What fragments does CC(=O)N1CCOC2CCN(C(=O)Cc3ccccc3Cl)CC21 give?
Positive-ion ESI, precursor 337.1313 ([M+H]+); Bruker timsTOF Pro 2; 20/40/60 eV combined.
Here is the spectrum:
m/z 82.0656=18 <C5H8N+>|84.0813=9 <C5H10N+>|86.0606=12 <C4H8NO+>|89.0390=6 <C7H5+>|100.0762=5 <C5H10NO+>|114.0919=10 <C6H12NO+>|125.0156=88 <C7H6Cl+>|126.0918=8 <C7H12NO+>|143.1184=20 <C7H15N2O+>|185.1289=100 <C9H17N2O2+>|295.1212=47 <C15H20ClN2O2+>|337.1319=59 <C17H22ClN2O3+>.
